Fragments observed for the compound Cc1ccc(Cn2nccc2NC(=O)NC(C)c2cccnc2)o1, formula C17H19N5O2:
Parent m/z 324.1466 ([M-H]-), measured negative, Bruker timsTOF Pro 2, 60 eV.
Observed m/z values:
82.042;1000 = C3H4N3-
159.057;113 = C9H7N2O-
108.047;109
92.026;35 = C4H2N3-
91.030;28
107.061;26 = C6H7N2-
118.040;25 = C6H4N3-
110.061;21
65.015;21 = C3HN2-
135.056;20 = C7H7N2O-
CCS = 182.5
